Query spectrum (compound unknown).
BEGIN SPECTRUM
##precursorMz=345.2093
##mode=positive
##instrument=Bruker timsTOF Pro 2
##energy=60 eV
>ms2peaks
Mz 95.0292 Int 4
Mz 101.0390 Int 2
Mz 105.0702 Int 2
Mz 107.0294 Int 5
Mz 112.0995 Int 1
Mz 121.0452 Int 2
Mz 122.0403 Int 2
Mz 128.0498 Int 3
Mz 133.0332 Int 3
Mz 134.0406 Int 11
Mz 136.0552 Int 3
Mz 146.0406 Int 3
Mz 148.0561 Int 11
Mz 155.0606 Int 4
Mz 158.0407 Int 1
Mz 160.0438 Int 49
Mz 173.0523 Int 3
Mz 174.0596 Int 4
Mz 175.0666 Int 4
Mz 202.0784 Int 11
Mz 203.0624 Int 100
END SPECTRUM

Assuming [M+H]+, what neutral mass results? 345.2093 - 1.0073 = 344.2020 Da.
At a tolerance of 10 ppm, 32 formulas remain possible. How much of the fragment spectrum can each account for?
C10H28N6O7 +0.2 ppm, 51%
C19H25FN4O +2.3 ppm, 99%
C9H23F3N10O +3.4 ppm, 56%
C22H24N4 +5.6 ppm, 54%
Since C19H25FN4O explains more fragment intensity than any rival, it was chosen (+2.3 ppm, RDBE 9).
Fragment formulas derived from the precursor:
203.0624 C11H8FN2O+, loss of C8H18N2
202.0784 C11H9FN3+, loss of C8H17NO
175.0666 C10H8FN2+, loss of C9H18N2O
174.0596 C10H7FN2+, loss of C9H19N2O
160.0438 C9H5FN2+, loss of C10H21N2O
155.0606 C10H7N2+, loss of C9H19FN2O
95.0292 C6H4F+, loss of C13H22N4O
Pieces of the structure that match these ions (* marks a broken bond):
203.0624 *C(=O)c1cc(C)n(-c2cccc(F)c2)n1
175.0666 *c1cc(C)n(-c2cccc(F)c2)n1
174.0596 *c1cc(C)n(-c2cccc(F)c2)n1
160.0438 *c1cc(*)n(-c2cccc(F)c2)n1
The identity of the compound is CCC1CN(C)CCCN1C(=O)c1cc(C)n(-c2cccc(F)c2)n1, formula C19H25FN4O.
